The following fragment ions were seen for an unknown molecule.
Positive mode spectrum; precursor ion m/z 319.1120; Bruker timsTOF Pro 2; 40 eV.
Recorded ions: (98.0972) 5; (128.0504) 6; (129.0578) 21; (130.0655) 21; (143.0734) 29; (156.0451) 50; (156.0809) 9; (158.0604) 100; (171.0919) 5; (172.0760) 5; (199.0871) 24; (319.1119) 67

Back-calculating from [M+H]+, 319.1120 - 1.0073 yields a neutral mass of 318.1047 Da.
Mass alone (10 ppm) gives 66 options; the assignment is C16H18N2O3S, error +2.9 ppm, RDBE 9.
How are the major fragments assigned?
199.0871 C12H11N2O+, loss of C4H8O2S
171.0919 C11H11N2+, loss of C5H8O3S
158.0604 C10H8NO+, loss of C6H11NO2S
156.0451 C10H6NO+, loss of C6H13NO2S
130.0655 C9H8N+, loss of C7H11NO3S
129.0578 C9H7N+, loss of C7H12NO3S
128.0504 C9H6N+, loss of C7H13NO3S
Fragment-to-structure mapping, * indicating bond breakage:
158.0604 *C(=O)c1cccc2cnccc12
156.0451 *C(=O)c1cccc2cnccc12
130.0655 *c1cccc2cnccc12
129.0578 *c1cccc2cnccc12
Correct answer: CC1CCS(=O)(=O)CCN1C(=O)c1cccc2cnccc12 with formula C16H18N2O3S
